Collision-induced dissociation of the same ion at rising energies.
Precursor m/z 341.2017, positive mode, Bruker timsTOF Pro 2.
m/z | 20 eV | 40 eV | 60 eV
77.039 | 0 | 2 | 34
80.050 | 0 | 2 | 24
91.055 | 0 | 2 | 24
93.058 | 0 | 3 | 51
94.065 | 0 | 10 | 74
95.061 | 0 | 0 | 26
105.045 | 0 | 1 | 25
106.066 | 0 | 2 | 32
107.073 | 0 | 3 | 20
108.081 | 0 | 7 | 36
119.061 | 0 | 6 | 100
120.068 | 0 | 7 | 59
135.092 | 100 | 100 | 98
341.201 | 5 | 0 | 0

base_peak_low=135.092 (C8H11N2+); base_peak_high=119.061 (C7H7N2+)
ADDUCT	[M+H]+
FORMULA	C16H28N4O2S
SMILES	CN(CC1CCCN(Cc2cnn(C)c2C2CC2)C1)S(C)(=O)=O
